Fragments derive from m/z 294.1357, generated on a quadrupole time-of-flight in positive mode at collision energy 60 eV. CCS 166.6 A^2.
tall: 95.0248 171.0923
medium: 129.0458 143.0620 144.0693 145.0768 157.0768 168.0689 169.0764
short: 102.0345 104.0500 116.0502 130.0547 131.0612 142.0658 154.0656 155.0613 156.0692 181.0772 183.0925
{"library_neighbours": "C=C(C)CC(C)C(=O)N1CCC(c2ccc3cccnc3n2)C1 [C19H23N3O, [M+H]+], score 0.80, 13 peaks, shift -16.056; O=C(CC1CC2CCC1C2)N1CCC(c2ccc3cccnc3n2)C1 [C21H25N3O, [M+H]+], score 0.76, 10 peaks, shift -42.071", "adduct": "[M+H]+", "formula": "C16H15N5O", "rdbe": "12", "smiles": "O=C(c1cn[nH]c1)N1CCC(c2ccc3cccnc3n2)C1", "name": "2-[1-(1H-pyrazole-4-carbonyl)pyrrolidin-3-yl]-1,8-naphthyridine"}
